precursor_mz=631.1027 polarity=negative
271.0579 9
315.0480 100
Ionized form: [2M-H]-. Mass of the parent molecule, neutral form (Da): 316.0551. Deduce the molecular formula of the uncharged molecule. C12H16N2O4S2. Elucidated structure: O=C(O)C1CCCN(S(=O)(=O)c2cnc(C3CC3)s2)C1. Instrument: Bruker timsTOF Pro 2. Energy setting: 20 eV. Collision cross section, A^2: 240.1.
